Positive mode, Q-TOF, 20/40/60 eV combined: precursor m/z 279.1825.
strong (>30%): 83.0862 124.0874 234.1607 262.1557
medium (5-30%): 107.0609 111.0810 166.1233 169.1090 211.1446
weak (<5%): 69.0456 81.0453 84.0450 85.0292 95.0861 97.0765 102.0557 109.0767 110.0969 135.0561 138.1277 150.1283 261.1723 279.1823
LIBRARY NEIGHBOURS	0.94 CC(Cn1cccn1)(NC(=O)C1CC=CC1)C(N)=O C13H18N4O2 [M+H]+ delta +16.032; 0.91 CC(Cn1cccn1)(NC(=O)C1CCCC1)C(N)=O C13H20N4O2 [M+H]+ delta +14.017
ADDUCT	[M+H]+
FORMULA	C14H22N4O2
SMILES	CC(Cn1cccn1)(NC(=O)C1CCCCC1)C(N)=O
